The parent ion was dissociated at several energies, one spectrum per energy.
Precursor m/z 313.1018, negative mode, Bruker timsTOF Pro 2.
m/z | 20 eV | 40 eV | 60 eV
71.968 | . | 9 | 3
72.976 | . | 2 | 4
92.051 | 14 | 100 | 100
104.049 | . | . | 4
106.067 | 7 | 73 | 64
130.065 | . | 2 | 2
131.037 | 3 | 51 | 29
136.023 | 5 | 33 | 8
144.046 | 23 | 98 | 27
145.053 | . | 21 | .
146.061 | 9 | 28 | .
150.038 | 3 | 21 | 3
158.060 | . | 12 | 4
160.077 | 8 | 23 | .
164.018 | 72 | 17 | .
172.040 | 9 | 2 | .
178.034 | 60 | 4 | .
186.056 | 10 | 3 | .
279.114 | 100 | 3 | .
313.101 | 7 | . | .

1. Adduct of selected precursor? [M-H]-
2. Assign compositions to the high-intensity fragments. 178.034 C9H8NOS-; 164.018 C8H6NOS-; 150.038 C8H8NS-; 146.061 C9H8NO-; 136.023 C7H6NS-; 131.037 C8H5NO-; 106.067 C7H8N-; 92.051 C6H6N-
3. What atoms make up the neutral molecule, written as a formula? C17H18N2O2S
4. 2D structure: Cc1ccc(NC(=O)CSCC(=O)Nc2ccccc2)cc1
5. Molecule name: N-(4-methylphenyl)-2-{[(phenylcarbamoyl)methyl]sulfanyl}acetamide
